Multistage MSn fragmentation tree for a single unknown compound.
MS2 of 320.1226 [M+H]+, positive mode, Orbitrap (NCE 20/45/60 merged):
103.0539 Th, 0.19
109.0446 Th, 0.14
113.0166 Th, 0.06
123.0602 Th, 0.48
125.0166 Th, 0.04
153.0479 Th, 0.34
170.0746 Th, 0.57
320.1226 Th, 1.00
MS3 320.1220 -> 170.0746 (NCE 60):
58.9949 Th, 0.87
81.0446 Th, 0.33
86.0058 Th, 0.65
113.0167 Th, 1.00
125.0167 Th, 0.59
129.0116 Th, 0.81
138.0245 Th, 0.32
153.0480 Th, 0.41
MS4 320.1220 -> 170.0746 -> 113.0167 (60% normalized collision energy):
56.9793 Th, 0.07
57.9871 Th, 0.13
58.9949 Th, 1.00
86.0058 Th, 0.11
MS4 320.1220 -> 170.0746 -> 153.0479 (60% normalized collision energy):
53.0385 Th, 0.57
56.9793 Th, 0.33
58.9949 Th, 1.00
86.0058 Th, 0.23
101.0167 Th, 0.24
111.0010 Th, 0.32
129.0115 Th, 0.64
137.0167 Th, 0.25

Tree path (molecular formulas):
C16H19FN3OS+ -(C9H7FO)-> C7H12N3S+ -(C3H7N)-> C4H5N2S+
C16H19FN3OS+ -(C9H7FO)-> C7H12N3S+ -(H3N)-> C7H9N2S+
{"formula": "C16H18FN3OS", "smiles": "c1(CCC(=O)NC2CCN(c3nccs3)C2)ccccc1F"}
